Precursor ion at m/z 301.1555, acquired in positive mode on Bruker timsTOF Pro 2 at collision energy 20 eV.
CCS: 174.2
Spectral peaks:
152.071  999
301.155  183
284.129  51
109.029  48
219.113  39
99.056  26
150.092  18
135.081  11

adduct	[M+H]+
candidate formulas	C17H20N2O3 (+2.8 ppm), C15H17FN6 (-5.5 ppm), C12H26FO5P (-6.5 ppm), C10H17FN8O2 (+7.9 ppm); 31 CHNOPSFCl formulas within 10 ppm
formula	C17H20N2O3
fragments	284.129 C17H18NO3+; 219.113 C12H15N2O2+; 152.071 C8H10NO2+; 109.029 C6H5O2+
smiles	COc1ccccc1C1CN(C(=O)c2occc2C)CCN1
